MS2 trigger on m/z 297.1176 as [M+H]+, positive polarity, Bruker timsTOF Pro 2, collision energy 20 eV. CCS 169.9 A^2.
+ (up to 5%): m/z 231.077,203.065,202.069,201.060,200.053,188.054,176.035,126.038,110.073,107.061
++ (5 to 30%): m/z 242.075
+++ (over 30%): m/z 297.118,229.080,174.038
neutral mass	296.1096
formula	C16H16N4S
smiles	c1ccc(-c2nc(CN3CC(n4cccn4)C3)cs2)cc1
